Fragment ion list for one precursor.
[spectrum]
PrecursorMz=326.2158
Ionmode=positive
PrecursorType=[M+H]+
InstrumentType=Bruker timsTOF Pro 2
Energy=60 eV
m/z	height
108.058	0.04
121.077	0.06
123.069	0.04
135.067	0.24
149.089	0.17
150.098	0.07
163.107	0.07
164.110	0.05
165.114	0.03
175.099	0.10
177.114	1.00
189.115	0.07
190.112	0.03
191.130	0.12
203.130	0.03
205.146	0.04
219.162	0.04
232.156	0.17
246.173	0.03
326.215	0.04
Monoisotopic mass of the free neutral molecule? 325.2078. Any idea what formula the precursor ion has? C16H26F2N5+. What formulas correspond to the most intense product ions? 232.156 C12H18N5+, 191.130 C10H15N4+, 177.114 C9H13N4+, 149.089 C6H11F2N2+, 135.067 C6H7N4+. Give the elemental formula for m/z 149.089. C6H11F2N2+. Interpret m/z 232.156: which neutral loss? C4H8F2. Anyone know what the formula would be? C16H25F2N5. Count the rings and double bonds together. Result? 6. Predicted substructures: tertiary amine; aniline nitrogen; piperazine; pyrrolidine; pyrimidine. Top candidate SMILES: c1c(N2CCCC2)ncnc1N1CCN(CC(F)F)C(CC)C1.
